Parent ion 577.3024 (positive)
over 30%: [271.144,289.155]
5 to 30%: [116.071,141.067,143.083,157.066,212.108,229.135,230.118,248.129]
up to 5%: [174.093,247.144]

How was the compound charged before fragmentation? [2M+H]+
Formula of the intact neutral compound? C16H20N2O3
Determine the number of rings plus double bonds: 8
Please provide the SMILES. N(C(=O)C1(O)CCc2ccccc2C1)C1CN(C(C)=O)C1
Instrument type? Bruker timsTOF Pro 2
CE: 40 eV
CCS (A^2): 237.5
